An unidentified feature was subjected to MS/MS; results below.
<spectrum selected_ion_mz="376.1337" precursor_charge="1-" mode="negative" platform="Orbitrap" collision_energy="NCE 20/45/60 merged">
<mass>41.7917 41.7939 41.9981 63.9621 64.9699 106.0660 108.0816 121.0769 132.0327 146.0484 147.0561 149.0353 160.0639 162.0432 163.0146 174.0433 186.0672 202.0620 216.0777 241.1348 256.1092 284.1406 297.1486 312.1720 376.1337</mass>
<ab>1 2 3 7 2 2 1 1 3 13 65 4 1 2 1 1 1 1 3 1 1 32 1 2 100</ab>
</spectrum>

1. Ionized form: [M-H]-
2. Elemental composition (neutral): C18H23N3O4S
3. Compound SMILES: Cn1c(=O)[nH]c2ccc(C(=O)N3CCS(=O)(=O)C4(CCCCC4)C3)cc21
